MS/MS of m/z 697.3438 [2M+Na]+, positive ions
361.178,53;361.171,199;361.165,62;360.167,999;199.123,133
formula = C20H23N3O2
fragments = 199.123 C13H15N2+
smiles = O=C(NC1COc2ccccc21)N1CCN(Cc2ccccc2)CC1
instrument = Bruker timsTOF Pro 2
collision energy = 40 eV
ccs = 268.7
